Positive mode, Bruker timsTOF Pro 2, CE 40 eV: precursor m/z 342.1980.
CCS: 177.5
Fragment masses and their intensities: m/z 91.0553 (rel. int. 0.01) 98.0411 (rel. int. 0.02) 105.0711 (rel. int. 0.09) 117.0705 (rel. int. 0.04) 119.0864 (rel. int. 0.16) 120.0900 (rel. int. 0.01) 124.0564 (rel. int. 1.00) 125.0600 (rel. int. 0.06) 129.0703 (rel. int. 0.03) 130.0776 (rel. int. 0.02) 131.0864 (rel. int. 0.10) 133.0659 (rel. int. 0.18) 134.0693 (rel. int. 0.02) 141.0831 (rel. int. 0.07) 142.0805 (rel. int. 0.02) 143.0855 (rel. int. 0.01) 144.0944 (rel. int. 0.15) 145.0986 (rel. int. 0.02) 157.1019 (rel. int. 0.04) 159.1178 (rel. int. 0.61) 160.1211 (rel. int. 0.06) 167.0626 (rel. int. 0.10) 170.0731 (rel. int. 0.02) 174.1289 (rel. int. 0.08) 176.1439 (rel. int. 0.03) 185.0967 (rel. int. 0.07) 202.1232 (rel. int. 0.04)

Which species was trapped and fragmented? [M+H]+. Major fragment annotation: 185.0967 C13H13O+; 167.0626 C8H8FN2O+; 124.0564 C7H7FN+. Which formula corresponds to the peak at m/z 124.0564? C7H7FN+. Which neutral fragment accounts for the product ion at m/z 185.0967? C7H12FN3. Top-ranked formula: C20H24FN3O. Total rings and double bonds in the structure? 10. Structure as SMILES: C1CCC(c2c(C)cccc2C)N1C(=O)NC(C)c1ncccc1F.
